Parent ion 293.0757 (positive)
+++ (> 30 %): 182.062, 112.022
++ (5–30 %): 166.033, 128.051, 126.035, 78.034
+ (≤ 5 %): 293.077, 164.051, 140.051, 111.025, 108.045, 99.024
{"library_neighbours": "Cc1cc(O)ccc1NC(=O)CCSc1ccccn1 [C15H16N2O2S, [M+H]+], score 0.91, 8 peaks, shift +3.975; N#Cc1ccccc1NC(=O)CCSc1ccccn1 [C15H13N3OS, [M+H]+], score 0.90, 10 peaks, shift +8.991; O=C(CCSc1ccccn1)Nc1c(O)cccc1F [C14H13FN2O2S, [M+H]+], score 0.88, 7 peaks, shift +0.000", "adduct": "[M+H]+", "candidate_formulas": "C14H13FN2O2S (+0.8 ppm), C8H16Cl2F2N4O (+5.1 ppm), C8H15F3N2O4S (-7.0 ppm), C12H12F4N2S (+9.2 ppm); 54 CHNOPSFCl formulas within 10 ppm", "formula": "C14H13FN2O2S", "fragments": "182.062 C9H9FNO2+, 128.051 C6H7FNO+, 126.035 C6H5FNO+, 112.022 C5H6NS+, 78.034 C5H4N+", "name": "N-(2-fluoro-4-hydroxyphenyl)-3-(pyridin-2-ylsulfanyl)propanamide", "smiles": "O=C(CCSc1ccccn1)Nc1ccc(O)cc1F", "instrument": "Bruker timsTOF Pro 2", "collision_energy": "20/40/60 eV combined", "ccs": "163.4"}
